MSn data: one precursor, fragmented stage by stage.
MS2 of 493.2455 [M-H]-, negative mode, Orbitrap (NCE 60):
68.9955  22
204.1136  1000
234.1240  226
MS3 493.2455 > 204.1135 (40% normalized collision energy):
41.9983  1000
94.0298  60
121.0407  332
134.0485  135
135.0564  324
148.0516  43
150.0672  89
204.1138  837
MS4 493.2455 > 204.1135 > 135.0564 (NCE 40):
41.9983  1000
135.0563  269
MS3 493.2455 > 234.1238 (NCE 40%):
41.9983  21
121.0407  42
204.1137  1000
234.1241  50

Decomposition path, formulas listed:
C27H33N4O5- -(C16H19NO4)-> C11H14N3O- -(C4H7N)-> C7H7N2O-
C27H33N4O5- -(C15H17NO3)-> C12H16N3O2-
Formula: C27H34N4O5
Smiles: COc1ccc(C(=O)C2CCN(CC(=O)N(Cc3nc4c(c(=O)[nH]3)COCC4)CC3CC3)CC2)cc1
Name: NVP-TNKS656
